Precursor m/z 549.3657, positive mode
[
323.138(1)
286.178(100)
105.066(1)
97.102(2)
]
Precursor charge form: [2M+Na]+. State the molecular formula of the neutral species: C16H25NO2. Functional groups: amide; alcohol; benzene ring. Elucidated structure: Cc1ccc(CC(=O)NC(CCO)C(C)(C)C)cc1. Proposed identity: N-(1-hydroxy-4,4-dimethylpentan-3-yl)-2-(4-methylphenyl)acetamide. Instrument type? Bruker timsTOF Pro 2. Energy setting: 60 eV. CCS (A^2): 243.2.
